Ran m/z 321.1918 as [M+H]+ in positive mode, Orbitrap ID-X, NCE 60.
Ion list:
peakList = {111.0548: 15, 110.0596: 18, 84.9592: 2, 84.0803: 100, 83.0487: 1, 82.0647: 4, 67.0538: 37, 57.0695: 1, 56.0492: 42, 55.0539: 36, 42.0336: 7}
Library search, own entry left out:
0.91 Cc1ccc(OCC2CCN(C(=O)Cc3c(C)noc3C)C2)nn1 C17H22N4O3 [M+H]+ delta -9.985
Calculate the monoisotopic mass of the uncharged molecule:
320.1848
Candidate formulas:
C16H24N4O3 (-1.0 ppm), C11H25ClN8O (+1.7 ppm), C16H27ClF2N2 (+4.5 ppm), C13H25FN4O4 (-4.6 ppm); 11 CHNOPSFCl formulas within 5 ppm
Predicted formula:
C16H24N4O3
Key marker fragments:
84.0803 = tetrahydropyridinium (piperidine type)
Tentative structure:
Cc1cnc(OC2CCN(C(=O)NCC3CCCO3)CC2)nc1
